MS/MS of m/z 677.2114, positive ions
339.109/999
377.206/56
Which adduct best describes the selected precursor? [2M+H]+
Neutral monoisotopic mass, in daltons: 338.1015
What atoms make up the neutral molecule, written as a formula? C17H14N4O4
Precursor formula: C34H29N8O8+
Rings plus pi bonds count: 13
Instrument: Bruker timsTOF Pro 2
Which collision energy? 40 eV
Collision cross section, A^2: 293.9
